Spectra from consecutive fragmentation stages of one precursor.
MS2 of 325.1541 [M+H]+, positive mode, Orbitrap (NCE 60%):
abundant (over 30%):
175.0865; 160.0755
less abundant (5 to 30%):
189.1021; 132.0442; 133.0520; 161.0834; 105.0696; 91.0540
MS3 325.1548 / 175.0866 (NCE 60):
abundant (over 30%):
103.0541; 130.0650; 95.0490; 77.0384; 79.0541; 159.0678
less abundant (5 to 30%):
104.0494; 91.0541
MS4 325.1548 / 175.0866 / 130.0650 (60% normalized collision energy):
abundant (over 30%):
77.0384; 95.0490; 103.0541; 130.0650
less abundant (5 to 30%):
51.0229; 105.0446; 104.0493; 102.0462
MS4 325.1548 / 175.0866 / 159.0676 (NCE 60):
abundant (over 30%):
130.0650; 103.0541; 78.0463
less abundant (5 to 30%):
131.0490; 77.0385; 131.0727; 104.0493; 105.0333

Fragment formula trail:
C19H21N2O3+, minus C9H10O2 gives C10H11N2O+, minus CH3NO gives C9H8N+
C19H21N2O3+, minus C9H10O2 gives C10H11N2O+, minus H2N gives C10H9NO+
- Anyone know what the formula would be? C19H20N2O3
- Structural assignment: Cc1ccc(OCC(=O)NN=C2CCOc3c(C)cccc32)cc1
